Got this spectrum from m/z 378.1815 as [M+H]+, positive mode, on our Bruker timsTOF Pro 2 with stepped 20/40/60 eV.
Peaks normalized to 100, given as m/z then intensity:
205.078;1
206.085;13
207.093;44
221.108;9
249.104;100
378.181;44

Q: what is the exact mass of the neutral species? 377.1739. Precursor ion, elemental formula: C22H24N3O3+. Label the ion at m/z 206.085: C14H10N2+. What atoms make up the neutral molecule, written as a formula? C22H23N3O3. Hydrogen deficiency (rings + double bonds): 13. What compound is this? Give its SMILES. O=C(O)C1CCCN(C(=O)CCc2nc3ccccc3n2-c2ccccc2)C1.
